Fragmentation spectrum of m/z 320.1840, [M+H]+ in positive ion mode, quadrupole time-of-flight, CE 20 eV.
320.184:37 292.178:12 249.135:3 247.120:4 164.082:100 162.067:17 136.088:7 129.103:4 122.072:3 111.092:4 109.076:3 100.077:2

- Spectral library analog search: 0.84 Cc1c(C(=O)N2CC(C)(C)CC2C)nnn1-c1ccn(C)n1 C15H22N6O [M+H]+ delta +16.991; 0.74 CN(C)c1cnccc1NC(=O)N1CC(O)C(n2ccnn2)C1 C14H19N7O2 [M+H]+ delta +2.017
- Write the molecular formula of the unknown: C14H21N7O2
- MS2 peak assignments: 129.103 C6H13N2O+, 111.092 C6H11N2+
- Inferred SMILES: C1(N(C)C)CN(C(=O)c2nnn(-c3ccn(C)n3)c2C)CC1O
